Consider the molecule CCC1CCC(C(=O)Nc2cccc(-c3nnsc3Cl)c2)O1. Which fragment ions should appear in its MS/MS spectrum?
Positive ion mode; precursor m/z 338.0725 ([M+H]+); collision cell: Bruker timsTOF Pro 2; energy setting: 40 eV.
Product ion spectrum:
81.0706 100
166.9726 44
149.0302 30
79.0551 21
183.9988 20
99.0810 13
123.0005 10
181.9832 7
154.9724 6
132.0036 5
195.9987 5
221.9784 5
209.9782 5
148.0222 4
151.0195 4
109.0653 4
188.0171 3
186.0378 3
77.0393 3
187.0089 3
